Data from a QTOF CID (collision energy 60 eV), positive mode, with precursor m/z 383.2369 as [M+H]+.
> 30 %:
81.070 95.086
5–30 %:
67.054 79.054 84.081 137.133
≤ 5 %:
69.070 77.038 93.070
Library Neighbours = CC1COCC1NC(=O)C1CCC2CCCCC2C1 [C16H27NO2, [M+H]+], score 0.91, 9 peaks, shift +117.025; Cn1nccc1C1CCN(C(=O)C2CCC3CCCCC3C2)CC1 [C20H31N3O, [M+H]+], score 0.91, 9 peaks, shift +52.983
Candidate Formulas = C20H34N2O3S (+1.6 ppm), C25H31FO2 (-3.1 ppm), C14H35N6O2PS (+4.3 ppm), C13H31FN8O2S (+5.6 ppm); 46 CHNOPSFCl formulas within 10 ppm
Formula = C20H34N2O3S
Fragments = 95.086 C7H11+, 84.081 C5H10N+, 81.070 C6H9+, 79.054 C6H7+, 67.054 C5H7+
Smiles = C1CN(C2CCN(C(=O)C3CCC4CCCCC4C3)CC2)CCS1(=O)=O
